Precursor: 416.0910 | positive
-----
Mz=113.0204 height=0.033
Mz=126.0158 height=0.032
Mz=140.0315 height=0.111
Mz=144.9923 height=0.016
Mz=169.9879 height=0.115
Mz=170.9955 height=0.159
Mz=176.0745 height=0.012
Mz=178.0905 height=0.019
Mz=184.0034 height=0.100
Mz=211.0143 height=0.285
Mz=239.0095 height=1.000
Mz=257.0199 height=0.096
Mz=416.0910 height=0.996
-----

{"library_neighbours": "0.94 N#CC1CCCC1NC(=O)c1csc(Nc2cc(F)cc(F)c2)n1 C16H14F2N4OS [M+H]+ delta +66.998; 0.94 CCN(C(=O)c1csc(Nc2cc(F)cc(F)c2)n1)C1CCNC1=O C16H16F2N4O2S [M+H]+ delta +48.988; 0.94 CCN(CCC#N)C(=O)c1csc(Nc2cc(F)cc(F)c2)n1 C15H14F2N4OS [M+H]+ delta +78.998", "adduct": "[M+H]+", "neutral_mass": "415.0836", "formula": "C17H19F2N3O3S2", "fragments": "239.0095 C10H5F2N2OS+", "rdbe": "9", "name": "N-(3,5-difluorophenyl)-4-[4-(methanesulfonylmethyl)piperidine-1-carbonyl]-1,3-thiazol-2-amine", "smiles": "CS(=O)(=O)CC1CCN(C(=O)c2csc(Nc3cc(F)cc(F)c3)n2)CC1", "instrument": "Bruker timsTOF Pro 2", "collision_energy": "20/40/60 eV combined", "ccs": "193.1"}
